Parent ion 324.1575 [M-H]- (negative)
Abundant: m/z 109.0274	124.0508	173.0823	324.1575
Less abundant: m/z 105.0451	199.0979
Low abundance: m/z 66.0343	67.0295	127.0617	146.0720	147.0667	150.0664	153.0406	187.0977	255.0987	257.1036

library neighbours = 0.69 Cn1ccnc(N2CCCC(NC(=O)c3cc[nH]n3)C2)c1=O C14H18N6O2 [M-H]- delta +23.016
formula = C16H19N7O
smiles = COc1cc(N2CCN(c3ncnc4cc(C)[nH]c34)CC2)ncn1
instrument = Orbitrap ID-X
collision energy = merged NCE 20/45/60
